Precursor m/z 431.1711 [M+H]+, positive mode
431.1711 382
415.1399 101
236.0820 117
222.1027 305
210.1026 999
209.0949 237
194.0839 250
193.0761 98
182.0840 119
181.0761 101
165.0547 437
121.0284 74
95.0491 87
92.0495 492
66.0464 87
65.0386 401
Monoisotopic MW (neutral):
430.1641
What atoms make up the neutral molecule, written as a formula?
C24H22N4O4
Which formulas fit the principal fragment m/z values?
210.1026 C13H12N3+, 165.0547 C9H9O3+, 92.0495 C6H6N+
Resolved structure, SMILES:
COc1ccc(C(=O)NCC(=O)Nc2ccc(-n3cnc4ccccc43)cc2)cc1OC
Instrument:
Orbitrap ID-X, MSn scans merged into one pseudo-MS2
Collision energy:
merged NCE 20/40/45/60
